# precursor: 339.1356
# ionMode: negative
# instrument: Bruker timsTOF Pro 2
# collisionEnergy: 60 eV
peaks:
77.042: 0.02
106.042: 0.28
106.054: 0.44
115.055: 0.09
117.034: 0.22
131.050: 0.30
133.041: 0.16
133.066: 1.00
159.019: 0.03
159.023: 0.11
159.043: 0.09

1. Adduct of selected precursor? [M-H]-
2. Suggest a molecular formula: C19H20N2O4
3. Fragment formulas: 159.043 C10H7O2-; 133.066 C9H9O-; 133.041 C7H5N2O-; 131.050 C9H7O-; 117.034 C8H5O-; 115.055 C9H7-; 106.054 C6H6N2-; 106.042 C7H6O-
4. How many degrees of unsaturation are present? 11
5. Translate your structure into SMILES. CCOC(=O)Nc1ccc(NC(=O)C2CCOc3ccccc32)cc1
